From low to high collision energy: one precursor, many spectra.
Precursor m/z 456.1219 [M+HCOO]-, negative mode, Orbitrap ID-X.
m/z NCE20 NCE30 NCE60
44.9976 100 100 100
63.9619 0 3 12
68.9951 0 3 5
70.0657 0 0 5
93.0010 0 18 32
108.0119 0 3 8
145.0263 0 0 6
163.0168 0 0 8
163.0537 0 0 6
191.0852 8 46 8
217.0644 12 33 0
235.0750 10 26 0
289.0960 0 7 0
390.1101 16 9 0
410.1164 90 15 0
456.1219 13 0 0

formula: C16H21F4N3O3S
smiles: CCS(=O)(=O)N1CCC(NC(=O)NCc2ccc(F)cc2C(F)(F)F)CC1
